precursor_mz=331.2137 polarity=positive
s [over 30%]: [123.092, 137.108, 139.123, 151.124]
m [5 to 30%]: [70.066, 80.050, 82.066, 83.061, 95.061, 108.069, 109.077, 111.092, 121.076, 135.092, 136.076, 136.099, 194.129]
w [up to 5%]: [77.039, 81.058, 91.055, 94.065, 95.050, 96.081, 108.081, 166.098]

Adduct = [M+H]+
Candidate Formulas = C18H26N4O2 (+2.6 ppm), C13H27ClN8 (+5.2 ppm), C15H27F5N2 (-9.1 ppm); 20 CHNOPSFCl formulas within 10 ppm
Formula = C18H26N4O2
Smiles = CCc1nn(C)c(CC)c1CNC(=O)N1CCCc2occc2C1
Instrument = Bruker timsTOF Pro 2
Collision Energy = 60 eV
Ccs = 180.3
